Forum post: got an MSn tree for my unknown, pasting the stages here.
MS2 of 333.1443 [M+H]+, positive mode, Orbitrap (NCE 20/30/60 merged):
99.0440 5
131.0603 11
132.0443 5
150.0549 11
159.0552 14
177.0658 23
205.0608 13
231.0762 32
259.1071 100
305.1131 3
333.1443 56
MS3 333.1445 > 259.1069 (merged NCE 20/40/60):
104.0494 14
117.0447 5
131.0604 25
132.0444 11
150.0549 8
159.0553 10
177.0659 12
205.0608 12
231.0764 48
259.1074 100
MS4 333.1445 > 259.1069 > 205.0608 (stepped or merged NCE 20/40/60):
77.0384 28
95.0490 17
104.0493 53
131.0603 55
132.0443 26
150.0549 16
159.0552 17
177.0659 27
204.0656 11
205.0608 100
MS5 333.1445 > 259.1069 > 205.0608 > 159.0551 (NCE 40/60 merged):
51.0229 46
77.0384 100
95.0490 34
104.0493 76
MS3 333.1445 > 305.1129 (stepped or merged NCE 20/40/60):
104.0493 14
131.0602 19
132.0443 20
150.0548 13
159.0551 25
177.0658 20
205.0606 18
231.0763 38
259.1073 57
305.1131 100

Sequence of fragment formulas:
C17H21N2O5+ -(C3H6O2)-> C14H15N2O3+ -(C4H6)-> C10H9N2O3+ -(CH2O2)-> C9H7N2O+
C17H21N2O5+ -(C2H4)-> C15H17N2O5+
Determine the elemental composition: C17H20N2O5. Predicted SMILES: CCOC(=O)C(CC)c1cc2n(c(=O)c1C#N)CCC21OCCO1.
